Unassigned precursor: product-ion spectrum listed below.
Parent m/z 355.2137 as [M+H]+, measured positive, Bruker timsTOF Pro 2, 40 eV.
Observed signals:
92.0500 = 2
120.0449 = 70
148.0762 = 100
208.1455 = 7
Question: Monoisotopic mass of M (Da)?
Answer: 354.2056
Question: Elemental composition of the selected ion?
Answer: C20H27N4O2+
Question: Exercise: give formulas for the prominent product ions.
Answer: 208.1455 C11H18N3O+; 148.0762 C9H10NO+; 120.0449 C7H6NO+
Question: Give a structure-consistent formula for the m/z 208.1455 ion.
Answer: C11H18N3O+
Question: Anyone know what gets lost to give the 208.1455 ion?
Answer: C9H9NO
Question: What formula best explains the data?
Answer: C20H26N4O2
Question: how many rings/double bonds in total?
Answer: 10
Question: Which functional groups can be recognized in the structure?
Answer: amide, pyrrolidine
Question: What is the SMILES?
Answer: CCc1nnc(C23CCCC2CN(C(=O)c2cc[nH]c2C2CCC2)C3)o1
